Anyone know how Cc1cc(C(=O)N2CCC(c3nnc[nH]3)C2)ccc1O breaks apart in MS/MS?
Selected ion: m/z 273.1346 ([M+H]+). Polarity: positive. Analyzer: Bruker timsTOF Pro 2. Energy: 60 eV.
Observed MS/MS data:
77.039		100 = C6H5+
79.055		32 = C6H7+
82.040		8 = C3H4N3+
107.050		31 = C7H7O+
110.072		42 = C5H8N3+
135.046		42 = C8H7O2+
137.083		4 = C6H9N4+
139.098		9 = C6H11N4+
